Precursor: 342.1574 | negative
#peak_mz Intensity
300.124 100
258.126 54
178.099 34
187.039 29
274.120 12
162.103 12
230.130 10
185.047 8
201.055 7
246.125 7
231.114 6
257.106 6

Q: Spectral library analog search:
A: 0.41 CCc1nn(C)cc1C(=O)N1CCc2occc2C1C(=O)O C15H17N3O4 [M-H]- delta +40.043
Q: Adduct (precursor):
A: [M-H]-
Q: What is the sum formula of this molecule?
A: C17H21N5O3
Q: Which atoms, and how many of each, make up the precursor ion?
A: C17H20N5O3-
Q: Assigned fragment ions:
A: 178.099 C9H12N3O-, 162.103 C9H12N3-
Q: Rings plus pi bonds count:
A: 10
Q: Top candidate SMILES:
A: c1c(CC(C)(C)C)n[nH]c1NC(=O)c1c(C)oc2ncn(C)c(=O)c12
Q: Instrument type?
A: Bruker timsTOF Pro 2
Q: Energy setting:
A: 40 eV
Q: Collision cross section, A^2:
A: 193.5
